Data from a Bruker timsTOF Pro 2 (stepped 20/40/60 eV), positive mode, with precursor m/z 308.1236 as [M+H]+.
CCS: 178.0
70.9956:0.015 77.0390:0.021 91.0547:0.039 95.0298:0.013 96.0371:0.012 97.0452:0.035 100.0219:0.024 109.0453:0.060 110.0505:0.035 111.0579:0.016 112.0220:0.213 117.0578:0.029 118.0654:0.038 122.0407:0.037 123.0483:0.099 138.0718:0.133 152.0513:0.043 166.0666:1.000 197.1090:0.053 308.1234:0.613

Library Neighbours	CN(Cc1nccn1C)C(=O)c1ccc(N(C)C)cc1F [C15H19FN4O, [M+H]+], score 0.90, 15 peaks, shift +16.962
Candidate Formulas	C15H18FN3OS (+2.8 ppm), C10H18F5N3S (+7.0 ppm), C8H19F2N3O7 (-9.1 ppm); 37 CHNOPSFCl formulas within 10 ppm
Formula	C15H18FN3OS
Groups	amide; aniline nitrogen; benzene ring; thiazole; aryl fluoride
Smiles	Cc1ncc(CN(C)C(=O)c2ccc(N(C)C)c(F)c2)s1
Name	4-(dimethylamino)-3-fluoro-N-methyl-N-[(2-methyl-1,3-thiazol-5-yl)methyl]benzamide
